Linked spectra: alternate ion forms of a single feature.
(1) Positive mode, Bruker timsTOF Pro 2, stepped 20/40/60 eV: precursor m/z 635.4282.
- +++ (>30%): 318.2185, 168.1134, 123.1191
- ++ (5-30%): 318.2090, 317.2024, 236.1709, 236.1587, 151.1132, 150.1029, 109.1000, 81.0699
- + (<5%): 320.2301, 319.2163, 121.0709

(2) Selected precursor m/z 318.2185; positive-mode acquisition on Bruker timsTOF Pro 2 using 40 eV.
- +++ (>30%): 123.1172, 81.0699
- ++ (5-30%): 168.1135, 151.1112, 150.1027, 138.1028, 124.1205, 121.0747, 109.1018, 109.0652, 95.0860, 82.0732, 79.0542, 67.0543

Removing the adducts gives 317.2105 from 635.4282 as [2M+H]+, 317.2112 from 318.2185 as [M+H]+.
{"formula": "C18H27N3O2", "fragments": "from the [2M+H]+ precursor, 318.2185 C18H28N3O2+; 168.1134 C8H14N3O+; 151.1132 C10H15O+; 109.1000 C8H13+; 81.0699 C6H9+", "smiles": "CC(C)=CC1C(C(=O)NC2CCOC2c2cnn(C)c2)C1(C)C"}
